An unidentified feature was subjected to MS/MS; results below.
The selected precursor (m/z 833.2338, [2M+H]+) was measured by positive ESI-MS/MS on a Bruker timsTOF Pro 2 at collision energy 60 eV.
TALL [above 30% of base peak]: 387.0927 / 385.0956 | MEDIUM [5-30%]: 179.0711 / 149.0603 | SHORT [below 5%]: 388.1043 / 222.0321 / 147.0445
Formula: C21H21ClN2O5
Smiles: COC(=O)c1cc(CNC(=O)c2ccc(Cl)c(N3CCCC3=O)c2)ccc1OC
Name: methyl 5-({[4-chloro-3-(2-oxopyrrolidin-1-yl)phenyl]formamido}methyl)-2-methoxybenzoate
